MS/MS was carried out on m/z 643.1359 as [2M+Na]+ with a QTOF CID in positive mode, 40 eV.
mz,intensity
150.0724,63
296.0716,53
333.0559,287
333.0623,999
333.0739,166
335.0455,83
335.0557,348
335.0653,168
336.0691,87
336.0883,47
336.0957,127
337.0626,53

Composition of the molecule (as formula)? C14H15ClN2O4.
